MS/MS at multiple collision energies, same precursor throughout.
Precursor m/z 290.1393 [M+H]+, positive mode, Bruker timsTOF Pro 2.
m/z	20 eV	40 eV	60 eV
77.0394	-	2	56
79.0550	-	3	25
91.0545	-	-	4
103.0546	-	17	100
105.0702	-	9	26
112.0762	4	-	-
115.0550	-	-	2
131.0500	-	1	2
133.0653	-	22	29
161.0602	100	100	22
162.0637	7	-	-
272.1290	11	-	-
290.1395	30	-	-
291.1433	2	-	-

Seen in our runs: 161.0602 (C10H9O2+) tops the low-energy scan, 103.0546 (C8H7+) tops the high-energy scan.
- Which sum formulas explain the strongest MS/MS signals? 272.1290 C16H18NO3+; 161.0602 C10H9O2+; 133.0653 C9H9O+; 105.0702 C8H9+; 103.0546 C8H7+; 79.0550 C6H7+; 77.0394 C6H5+
- Composition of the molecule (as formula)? C16H19NO4
- Predicted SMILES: O=C(O)C1CCCN(C(=O)c2ccc3c(c2)CCOC3)C1
- Compound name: 1-(3,4-dihydro-1H-2-benzopyran-6-carbonyl)piperidine-3-carboxylic acid
